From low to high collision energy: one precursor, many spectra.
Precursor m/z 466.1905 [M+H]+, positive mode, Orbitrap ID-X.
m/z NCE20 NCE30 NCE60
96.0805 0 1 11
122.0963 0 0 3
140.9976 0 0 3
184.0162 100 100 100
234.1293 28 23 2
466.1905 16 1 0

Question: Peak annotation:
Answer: 234.1293 C14H17FNO+, 184.0162 C8H7ClNO2+, 96.0805 C6H10N+
Question: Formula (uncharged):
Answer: C23H29ClFN3O4
Question: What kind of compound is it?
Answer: Benzoic acids and derivatives
Question: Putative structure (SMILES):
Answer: COc1cc(N)c(Cl)cc1C(=O)NC1CCN(CCCOc2ccc(F)cc2)CC1OC
Question: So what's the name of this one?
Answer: cisapride
